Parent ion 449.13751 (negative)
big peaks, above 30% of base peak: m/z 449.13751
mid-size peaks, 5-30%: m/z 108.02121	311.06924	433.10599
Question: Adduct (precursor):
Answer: [M-H]-
Question: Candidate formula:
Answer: C24H23ClN4O3
Question: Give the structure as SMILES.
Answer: COc1cc(OC)cc(C(=O)Nc2ccc(Cl)c(-c3nc4ccc(N(C)C)cc4[nH]3)c2)c1
Question: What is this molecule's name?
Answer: HhAntag
Question: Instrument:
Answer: Orbitrap ID-X
Question: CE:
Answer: stepped or merged NCE 20/45/60
